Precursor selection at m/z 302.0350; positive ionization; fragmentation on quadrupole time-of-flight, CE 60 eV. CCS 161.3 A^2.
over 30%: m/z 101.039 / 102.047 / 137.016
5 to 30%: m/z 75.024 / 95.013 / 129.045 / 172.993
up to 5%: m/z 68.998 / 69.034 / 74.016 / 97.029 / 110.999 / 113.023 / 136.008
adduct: [M+H]+
formula: C13H13Cl2NO3
name: 1-{[2-(2,6-dichlorophenyl)ethyl]carbamoyl}cyclopropane-1-carboxylic acid
smiles: O=C(O)C1(C(=O)NCCc2c(Cl)cccc2Cl)CC1
